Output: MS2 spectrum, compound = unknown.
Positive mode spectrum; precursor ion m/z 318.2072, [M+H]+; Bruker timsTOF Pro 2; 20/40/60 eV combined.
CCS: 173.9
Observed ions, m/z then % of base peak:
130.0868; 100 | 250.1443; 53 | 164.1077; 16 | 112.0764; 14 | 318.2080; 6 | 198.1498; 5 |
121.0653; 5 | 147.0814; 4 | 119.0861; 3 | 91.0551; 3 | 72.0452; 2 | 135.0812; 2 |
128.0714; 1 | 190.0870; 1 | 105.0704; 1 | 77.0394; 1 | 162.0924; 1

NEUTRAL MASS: 317.1991
FORMULA: C19H27NO3
RDBE: 7
SMILES: CCC(OC1CCCC1)C(=O)N1CCOc2ccc(C)cc2C1
